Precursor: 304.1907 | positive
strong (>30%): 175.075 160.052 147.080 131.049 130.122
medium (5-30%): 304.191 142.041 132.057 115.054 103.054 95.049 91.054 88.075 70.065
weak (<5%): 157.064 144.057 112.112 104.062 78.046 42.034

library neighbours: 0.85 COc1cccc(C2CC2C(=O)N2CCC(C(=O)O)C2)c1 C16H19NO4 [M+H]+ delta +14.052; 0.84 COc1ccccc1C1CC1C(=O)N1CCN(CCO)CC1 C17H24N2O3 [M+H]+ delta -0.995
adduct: [M+H]+
formula: C18H25NO3
fragments: 175.075 C11H11O2+, 160.052 C10H8O2+, 131.049 C9H7O+
name: (2RS,7SR)-4-[(1RS&,2RS&)-2-(4-methoxyphenyl)cyclopropanecarbonyl]-2,7-dimethyl-1,4-oxazepane
smiles: COc1ccc(C2CC2C(=O)N2CCC(C)OC(C)C2)cc1
instrument: Orbitrap ID-X, MSn scans merged into one pseudo-MS2
collision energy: merged NCE 20/30/40/60
